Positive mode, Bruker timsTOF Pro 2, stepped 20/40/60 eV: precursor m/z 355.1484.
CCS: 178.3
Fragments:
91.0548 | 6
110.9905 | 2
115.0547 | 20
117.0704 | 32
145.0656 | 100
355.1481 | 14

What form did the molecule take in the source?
[M+H]+
Neutral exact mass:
354.1402
Which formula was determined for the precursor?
C20H23N2O2S+
Assign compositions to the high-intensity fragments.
145.0656 C10H9O+; 117.0704 C9H9+; 115.0547 C9H7+
Suggest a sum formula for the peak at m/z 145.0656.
C10H9O+
Precursor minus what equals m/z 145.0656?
C10H14N2OS
What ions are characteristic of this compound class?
91.0548 = benzyl/tropylium
Molecular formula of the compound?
C20H22N2O2S
double_bond_equivalents:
11
Functional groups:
amide, benzene ring, thiophene
Top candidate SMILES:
C1Cc2cccc(C(=O)N3CCCN(C(=O)c4cccs4)CC3)c2C1
